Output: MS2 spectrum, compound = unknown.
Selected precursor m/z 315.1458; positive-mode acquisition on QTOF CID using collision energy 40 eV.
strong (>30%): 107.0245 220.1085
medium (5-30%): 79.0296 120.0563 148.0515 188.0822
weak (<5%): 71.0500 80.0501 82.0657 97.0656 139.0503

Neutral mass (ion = [M+H]+): 315.1458 - 1.0073 = 314.1385 Da.
Of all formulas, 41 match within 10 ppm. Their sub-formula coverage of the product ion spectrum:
C9H18N10OS -0.2 ppm, 100%
C16H18N4O3 +2.0 ppm, 100%
C14H23N2O4P -3.2 ppm, 100%
Equal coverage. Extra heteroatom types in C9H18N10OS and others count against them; C16H18N4O3 stands (+2.0 ppm, RDBE 10).
Fragment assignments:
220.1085 C11H14N3O2+, loss of C5H5NO
188.0822 C10H10N3O+, loss of C6H9NO2
148.0515 C7H6N3O+, loss of C9H13NO2
120.0563 C6H6N3+, loss of C10H13NO3
107.0245 C5H3N2O+, loss of C11H16N2O2
The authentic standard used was 4-[(2S,4R)-4-methoxy-2-[(pyridin-3-yloxy)methyl]pyrrolidine-1-carbonyl]pyridazine, C16H18N4O3, SMILES COC1CC(COc2cccnc2)N(C(=O)c2ccnnc2)C1.
